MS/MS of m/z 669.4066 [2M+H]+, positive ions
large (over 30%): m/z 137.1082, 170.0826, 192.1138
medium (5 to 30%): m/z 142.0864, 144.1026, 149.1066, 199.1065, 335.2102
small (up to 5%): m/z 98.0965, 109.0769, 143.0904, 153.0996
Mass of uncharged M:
334.2005
Give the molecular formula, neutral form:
C17H26N4O3
SMILES:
CC1CC(C(=O)O)CN(C(=O)NCc2c(C3CCC3)cnn2C)C1
Instrument:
Bruker timsTOF Pro 2
Energy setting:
60 eV
Collision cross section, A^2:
242.6
